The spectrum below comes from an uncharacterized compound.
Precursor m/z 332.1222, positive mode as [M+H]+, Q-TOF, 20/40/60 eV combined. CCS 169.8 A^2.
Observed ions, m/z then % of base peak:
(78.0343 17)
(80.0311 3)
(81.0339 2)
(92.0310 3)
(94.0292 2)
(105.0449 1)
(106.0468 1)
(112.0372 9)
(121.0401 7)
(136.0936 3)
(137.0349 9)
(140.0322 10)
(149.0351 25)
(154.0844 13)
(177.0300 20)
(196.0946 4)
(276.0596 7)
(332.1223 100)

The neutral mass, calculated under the [M+H]+ assumption, is 332.1222 - 1.0073 = 331.1149 Da.
Formula: C14H16F3N3O3, +1.7 ppm, RDBE 7 (one of 57 candidates at 10 ppm).
Explaining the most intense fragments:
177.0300 C8H5N2O3+, loss of C6H12F3N
154.0844 C6H11F3N+, loss of C8H6N2O3
149.0351 C7H5N2O2+, loss of C7H12F3NO
140.0322 C4H5F3NO+, loss of C10H12N2O2
78.0343 C5H4N+, loss of C9H13F3N2O3
Answer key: N-(2-methylpropyl)-2-{2-oxo-2H,3H-[1,3]oxazolo[4,5-b]pyridin-3-yl}-N-(2,2,2-trifluoroethyl)acetamide (C14H16F3N3O3); SMILES n1(CC(=O)N(CC(C)C)CC(F)(F)F)c(=O)oc2cccnc21
